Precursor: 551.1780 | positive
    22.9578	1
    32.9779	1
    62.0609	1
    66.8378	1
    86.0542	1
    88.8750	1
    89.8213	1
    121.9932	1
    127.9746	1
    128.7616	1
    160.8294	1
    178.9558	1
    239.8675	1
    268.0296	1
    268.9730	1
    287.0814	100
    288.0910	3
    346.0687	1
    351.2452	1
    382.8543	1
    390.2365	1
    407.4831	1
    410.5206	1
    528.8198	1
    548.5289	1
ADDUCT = [2M+Na]+
NEUTRAL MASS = 264.0932
FORMULA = C13H16N2O2S
SMILES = Cc1coc(C)c1C(=O)NC(C)(C)c1nccs1
INSTRUMENT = Bruker timsTOF Pro 2
COLLISION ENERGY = 20/40/60 eV combined
CCS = 222.6
